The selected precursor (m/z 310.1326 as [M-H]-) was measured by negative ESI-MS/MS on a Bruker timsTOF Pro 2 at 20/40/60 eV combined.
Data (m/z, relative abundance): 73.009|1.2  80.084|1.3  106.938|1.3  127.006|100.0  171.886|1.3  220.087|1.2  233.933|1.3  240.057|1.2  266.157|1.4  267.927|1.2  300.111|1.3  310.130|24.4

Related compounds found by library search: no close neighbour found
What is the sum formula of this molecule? C15H22ClN3O2
Q: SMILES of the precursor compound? COC1CCC(CCNC(=O)Nc2cncc(Cl)c2)CC1
